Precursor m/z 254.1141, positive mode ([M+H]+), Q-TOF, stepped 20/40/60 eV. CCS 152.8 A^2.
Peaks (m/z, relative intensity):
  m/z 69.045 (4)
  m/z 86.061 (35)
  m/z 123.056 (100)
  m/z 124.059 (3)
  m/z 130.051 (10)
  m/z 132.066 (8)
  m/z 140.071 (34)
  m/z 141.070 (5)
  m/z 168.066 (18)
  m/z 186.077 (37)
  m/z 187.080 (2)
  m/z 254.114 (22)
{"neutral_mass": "253.1063", "precursor_ion": "C11H16N3O4+", "formula": "C11H15N3O4", "groups": "carboxylic acid, amide, morpholine, pyrazole", "smiles": "O=C(O)C1COCCN1C(=O)CCn1cccn1"}
